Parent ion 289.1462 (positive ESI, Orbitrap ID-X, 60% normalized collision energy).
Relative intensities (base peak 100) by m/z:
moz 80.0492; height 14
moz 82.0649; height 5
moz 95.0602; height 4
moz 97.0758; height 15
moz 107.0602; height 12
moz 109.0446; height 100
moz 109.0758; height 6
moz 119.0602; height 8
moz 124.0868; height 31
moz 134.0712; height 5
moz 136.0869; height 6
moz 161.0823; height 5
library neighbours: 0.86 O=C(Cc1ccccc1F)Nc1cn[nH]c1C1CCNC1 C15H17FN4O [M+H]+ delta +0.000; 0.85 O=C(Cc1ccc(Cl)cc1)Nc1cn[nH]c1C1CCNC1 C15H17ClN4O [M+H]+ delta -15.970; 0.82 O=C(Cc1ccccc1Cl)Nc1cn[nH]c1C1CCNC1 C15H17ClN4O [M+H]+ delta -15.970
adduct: [M+H]+
candidate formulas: C15H17FN4O (+1.0 ppm), C14H24O4S (-2.1 ppm), C12H18F2N4O2 (-3.0 ppm), C13H22FN2O2P (-4.8 ppm), C18H16N4 (+5.0 ppm); 10 CHNOPSFCl formulas within 5 ppm
formula: C15H17FN4O
diagnostic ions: 109.0446 = fluorobenzyl
groups: amide; secondary amine; benzene ring; pyrrolidine; pyrazole; aryl fluoride
smiles: Fc1cccc(CC(=O)Nc2cn[nH]c2C2CCNC2)c1
